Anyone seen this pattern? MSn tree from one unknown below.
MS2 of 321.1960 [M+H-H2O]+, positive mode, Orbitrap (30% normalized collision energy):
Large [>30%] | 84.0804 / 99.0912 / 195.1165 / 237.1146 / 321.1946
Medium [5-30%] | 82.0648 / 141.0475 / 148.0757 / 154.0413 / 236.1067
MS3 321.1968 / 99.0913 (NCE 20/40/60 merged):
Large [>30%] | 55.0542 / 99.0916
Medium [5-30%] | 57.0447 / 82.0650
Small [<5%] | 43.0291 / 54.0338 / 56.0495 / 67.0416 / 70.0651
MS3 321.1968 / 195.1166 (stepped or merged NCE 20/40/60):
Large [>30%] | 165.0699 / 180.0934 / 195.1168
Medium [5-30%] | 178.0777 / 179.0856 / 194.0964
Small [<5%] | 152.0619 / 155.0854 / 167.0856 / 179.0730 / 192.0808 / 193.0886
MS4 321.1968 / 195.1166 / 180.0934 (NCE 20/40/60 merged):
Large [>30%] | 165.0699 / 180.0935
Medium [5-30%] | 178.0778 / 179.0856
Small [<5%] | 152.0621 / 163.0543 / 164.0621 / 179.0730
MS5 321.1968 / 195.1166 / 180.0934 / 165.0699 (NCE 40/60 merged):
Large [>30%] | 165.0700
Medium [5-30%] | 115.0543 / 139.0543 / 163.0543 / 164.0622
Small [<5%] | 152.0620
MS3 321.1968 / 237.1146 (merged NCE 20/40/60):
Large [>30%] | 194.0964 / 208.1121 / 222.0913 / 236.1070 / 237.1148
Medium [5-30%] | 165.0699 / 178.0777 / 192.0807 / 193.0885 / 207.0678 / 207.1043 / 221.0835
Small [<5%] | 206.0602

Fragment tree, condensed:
C21H25N2O+, minus C16H14O gives C5H11N2+
C21H25N2O+, minus C6H10N2O gives C15H15+, minus CH3 gives C14H12+, minus CH3 gives C13H9+
C21H25N2O+, minus C5H10N gives C16H15NO+
Molecular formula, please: C21H26N2O2. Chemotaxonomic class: Diphenylmethanes. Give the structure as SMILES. Cc1cccc(C(O)(C(=O)NN2CCCCC2)c2cccc(C)c2)c1.
